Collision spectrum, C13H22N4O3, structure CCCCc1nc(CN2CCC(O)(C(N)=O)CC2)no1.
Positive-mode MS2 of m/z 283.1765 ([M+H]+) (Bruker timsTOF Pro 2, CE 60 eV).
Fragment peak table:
strong (>30%): 112.076 [C6H10NO+]
medium (5-30%): 84.045 [C4H6NO+] 94.066 [C6H8N+] 98.061 [C5H8NO+] 110.061 [C6H8NO+] 157.098 [C7H13N2O2+]
weak (<5%): 80.050 [C5H6N+] 82.066 [C5H8N+] 83.050 [C5H7O+] 122.061 [C7H8NO+]
